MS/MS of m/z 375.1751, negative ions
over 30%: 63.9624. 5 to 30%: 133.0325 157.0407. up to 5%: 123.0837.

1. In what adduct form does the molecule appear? [M-H]-
2. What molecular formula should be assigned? C20H28N2O3S
3. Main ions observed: 157.0407 C9H5N2O-, 133.0325 C5H9O2S-, 63.9624 O2S-
4. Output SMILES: CC(C)Cn1ccc2cc(NC(=O)CCS(=O)(=O)C3CCCC3)ccc21
5. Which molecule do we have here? 3-(cyclopentanesulfonyl)-N-[1-(2-methylpropyl)-1H-indol-5-yl]propanamide
6. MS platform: Bruker timsTOF Pro 2
7. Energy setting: 60 eV
8. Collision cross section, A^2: 197.8
